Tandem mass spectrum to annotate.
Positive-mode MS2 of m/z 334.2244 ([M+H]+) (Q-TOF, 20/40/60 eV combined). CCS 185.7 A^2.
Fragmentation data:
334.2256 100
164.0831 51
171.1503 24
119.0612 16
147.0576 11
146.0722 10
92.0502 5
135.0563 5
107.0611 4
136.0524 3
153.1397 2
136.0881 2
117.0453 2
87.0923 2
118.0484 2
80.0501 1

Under [M+H]+, neutral M equals 334.2244 - 1.0073 = 333.2171 Da.
My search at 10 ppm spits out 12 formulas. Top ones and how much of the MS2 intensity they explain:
C14H28FN5O3 -1.5 ppm, 31%
C17H27N5O2 +1.9 ppm, 91%
C15H32N3O3P -3.0 ppm, 31%
C12H28ClN9 +4.5 ppm, 71%
C12H25F2N9 -8.9 ppm, 29%
Most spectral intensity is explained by C17H27N5O2; it sits at +1.9 ppm with RDBE 7.
How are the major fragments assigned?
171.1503 C9H19N2O+, loss of C8H9N3O
164.0831 C8H10N3O+, loss of C9H18N2O
147.0576 C8H7N2O+, loss of C9H21N3O
146.0722 C8H8N3+, loss of C9H20N2O2
136.0524 C6H6N3O+, loss of C11H22N2O
135.0563 C7H7N2O+, loss of C10H21N3O
119.0612 C7H7N2+, loss of C10H21N3O2
107.0611 C6H7N2+, loss of C11H21N3O2
92.0502 C6H6N+, loss of C11H22N4O2
Our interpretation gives 2-{4-[5-(pyrrolidin-3-yl)-1H-pyrazole-4-carbonyl]piperazin-1-yl}cyclopentan-1-ol (C17H27N5O2): C1CN(C2CCCC2O)CCN1C(=O)c1cn[nH]c1C1CCNC1
